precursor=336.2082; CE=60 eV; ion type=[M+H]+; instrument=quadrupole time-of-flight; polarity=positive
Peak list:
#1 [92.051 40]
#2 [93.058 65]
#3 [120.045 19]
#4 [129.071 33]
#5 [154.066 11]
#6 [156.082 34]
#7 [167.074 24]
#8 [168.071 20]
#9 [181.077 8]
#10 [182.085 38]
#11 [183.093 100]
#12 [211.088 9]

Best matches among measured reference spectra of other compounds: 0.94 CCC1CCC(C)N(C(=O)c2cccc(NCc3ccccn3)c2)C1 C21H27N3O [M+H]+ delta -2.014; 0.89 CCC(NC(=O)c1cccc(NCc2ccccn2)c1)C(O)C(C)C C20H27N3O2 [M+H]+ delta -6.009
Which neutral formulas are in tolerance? C13H27ClFN7 (+2.6 ppm), C21H25N3O (+3.5 ppm), C10H25N9O4 (-6.0 ppm); 17 CHNOPSFCl formulas within 10 ppm
Neutral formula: C21H25N3O
Annotated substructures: amide, aniline nitrogen, benzene ring, pyridine, pyrrolidine
Please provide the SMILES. O=C(c1cccc(NCc2ccccn2)c1)N1CCC2CCCCC21
